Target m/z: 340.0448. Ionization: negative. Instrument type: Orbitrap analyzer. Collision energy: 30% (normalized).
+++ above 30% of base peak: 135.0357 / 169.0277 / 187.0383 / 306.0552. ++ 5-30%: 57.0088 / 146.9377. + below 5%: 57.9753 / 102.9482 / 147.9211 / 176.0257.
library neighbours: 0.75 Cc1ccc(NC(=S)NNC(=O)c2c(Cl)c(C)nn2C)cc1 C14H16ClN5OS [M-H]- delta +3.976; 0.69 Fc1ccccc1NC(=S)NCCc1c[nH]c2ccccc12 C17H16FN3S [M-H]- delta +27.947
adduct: [M-H]-
neutral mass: 341.0513
formula: C13H13ClFN5OS
smiles: N(NC(=S)Nc1ccc(F)cc1)C(=O)c1nn(C)c(C)c1Cl
